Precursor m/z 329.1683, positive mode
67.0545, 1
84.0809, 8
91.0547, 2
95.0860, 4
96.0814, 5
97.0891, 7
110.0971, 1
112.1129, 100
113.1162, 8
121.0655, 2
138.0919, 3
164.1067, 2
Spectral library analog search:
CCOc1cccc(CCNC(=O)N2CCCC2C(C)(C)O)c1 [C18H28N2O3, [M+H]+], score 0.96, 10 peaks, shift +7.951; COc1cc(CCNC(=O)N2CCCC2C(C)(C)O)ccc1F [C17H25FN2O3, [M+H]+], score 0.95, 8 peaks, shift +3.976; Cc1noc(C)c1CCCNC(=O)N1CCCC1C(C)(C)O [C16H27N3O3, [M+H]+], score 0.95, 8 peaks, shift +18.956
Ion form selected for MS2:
[M+H]+
Determine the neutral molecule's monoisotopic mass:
328.1598
So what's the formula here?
C16H22F2N2O3
Top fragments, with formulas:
112.1129 C7H14N+; 97.0891 C6H11N+; 84.0809 C5H10N+
What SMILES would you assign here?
CC(C)(O)C1CCCN1C(=O)NCCOc1ccc(F)cc1F
Instrument:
Bruker timsTOF Pro 2
CE:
40 eV
CCS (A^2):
175.7
